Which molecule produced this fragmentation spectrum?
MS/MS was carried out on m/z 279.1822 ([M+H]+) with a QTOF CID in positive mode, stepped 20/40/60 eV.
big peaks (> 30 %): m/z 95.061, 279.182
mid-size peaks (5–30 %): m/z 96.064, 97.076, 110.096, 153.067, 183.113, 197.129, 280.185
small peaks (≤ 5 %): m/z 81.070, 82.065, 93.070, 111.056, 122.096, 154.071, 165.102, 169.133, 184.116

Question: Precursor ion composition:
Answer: C14H23N4O2+
Question: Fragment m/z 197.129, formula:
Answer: C10H17N2O2+
Question: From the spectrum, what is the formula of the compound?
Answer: C14H22N4O2
Question: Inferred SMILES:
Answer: Cn1ccnc1COCC(=O)NC12CCCC1NCC2
Question: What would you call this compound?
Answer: 2-[(1-methyl-1H-imidazol-2-yl)methoxy]-N-{octahydrocyclopenta[b]pyrrol-3a-yl}acetamide
